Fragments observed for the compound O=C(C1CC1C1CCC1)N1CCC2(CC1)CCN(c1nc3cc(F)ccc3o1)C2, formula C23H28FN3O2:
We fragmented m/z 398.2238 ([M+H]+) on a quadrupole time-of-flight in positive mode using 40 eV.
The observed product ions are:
276.1518 100 C15H19FN3O+
330.1625 22 C18H21FN3O2+
302.1311 21 C16H17FN3O2+
398.2252 14 C23H29FN3O2+
165.0468 11 C8H6FN2O+
95.0864 6 C7H11+
274.1357 3 C15H17FN3O+
124.1132 3 C8H14N+
